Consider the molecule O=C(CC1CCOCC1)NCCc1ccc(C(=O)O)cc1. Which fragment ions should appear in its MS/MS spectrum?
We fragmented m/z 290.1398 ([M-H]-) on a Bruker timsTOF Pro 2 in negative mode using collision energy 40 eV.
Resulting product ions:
# big peaks
91.053 [C7H7-]
# mid-size peaks
112.076 [C6H10NO-]	218.127
